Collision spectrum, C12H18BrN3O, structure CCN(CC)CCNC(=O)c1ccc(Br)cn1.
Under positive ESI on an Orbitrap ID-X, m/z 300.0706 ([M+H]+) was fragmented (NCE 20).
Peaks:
BEGIN PEAKS
74.0964: 8 C4H12N+
100.1120: 2 C6H14N+
226.9818: 100 C8H8BrN2O+
300.0710: 23 C12H19BrN3O+
END PEAKS
